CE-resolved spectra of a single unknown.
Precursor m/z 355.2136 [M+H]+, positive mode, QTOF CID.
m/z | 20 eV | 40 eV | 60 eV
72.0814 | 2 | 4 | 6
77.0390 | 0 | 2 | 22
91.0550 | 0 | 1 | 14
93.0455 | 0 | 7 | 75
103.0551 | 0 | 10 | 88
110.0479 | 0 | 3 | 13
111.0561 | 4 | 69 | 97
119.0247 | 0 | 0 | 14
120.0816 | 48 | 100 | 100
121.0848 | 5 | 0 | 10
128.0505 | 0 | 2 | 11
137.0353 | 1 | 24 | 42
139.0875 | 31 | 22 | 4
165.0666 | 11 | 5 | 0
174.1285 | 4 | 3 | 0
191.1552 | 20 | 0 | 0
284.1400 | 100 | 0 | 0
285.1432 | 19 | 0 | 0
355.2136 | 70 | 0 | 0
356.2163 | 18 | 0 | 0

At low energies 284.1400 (C16H18N3O2+) dominates the spectrum; 120.0816 (C8H10N+) does so at high energies.
fragments	284.1400 C16H18N3O2+, 191.1552 C12H19N2+, 165.0666 C8H9N2O2+, 139.0875 C7H11N2O+, 137.0353 C6H5N2O2+, 128.0505 C9H6N+, 120.0816 C8H10N+, 119.0247 C6H3N2O+
formula	C20H26N4O2
name	3-(2-ethoxypyridin-3-yl)-1-[2-phenyl-2-(pyrrolidin-1-yl)ethyl]urea
smiles	c1ccc(NC(=O)NCC(c2ccccc2)N2CCCC2)c(OCC)n1
